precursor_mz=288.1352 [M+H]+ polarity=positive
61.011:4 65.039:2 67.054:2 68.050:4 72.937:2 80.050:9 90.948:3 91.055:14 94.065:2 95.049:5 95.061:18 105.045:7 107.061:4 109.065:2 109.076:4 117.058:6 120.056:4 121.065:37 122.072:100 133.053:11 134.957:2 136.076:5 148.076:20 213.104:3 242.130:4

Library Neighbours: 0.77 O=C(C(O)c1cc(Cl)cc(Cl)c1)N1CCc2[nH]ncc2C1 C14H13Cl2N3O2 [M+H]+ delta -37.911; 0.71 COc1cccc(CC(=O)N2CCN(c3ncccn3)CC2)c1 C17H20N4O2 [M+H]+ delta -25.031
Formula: C15H17N3O3
Smiles: COc1cccc(C(O)C(=O)N2CCc3cn[nH]c3C2)c1
Instrument: Orbitrap ID-X
Collision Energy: 60% (normalized)
